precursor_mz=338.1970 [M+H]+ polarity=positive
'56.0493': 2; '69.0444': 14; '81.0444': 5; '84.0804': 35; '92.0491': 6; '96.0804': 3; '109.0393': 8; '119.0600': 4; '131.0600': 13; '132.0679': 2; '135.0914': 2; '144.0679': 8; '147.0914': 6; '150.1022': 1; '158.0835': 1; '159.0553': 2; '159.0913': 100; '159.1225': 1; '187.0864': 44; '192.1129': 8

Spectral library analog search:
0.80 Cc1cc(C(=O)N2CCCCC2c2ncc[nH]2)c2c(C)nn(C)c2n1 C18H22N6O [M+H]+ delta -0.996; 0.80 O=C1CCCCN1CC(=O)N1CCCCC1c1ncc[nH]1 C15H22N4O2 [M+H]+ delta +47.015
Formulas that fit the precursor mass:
C15H28FNO6 (-1.0 ppm), C11H24F5N5O (-1.1 ppm), C19H23N5O (-1.6 ppm), C13H28ClN5O3 (+4.9 ppm), C16H24FN5O2 (-5.0 ppm); 12 CHNOPSFCl formulas within 5 ppm
Anyone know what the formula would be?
C19H23N5O
Fragment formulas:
187.0864 C11H11N2O+, 159.0913 C10H11N2+, 84.0804 C5H10N+
Diagnostic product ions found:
84.0804 = tetrahydropyridinium (piperidine type)
What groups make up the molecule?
amide; benzene ring; piperidine; imidazole
Any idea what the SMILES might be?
CCc1nc2ccccc2n1CC(=O)N1CCCCC1c1ncc[nH]1
Which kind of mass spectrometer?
Orbitrap ID-X
CE:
60% (normalized)
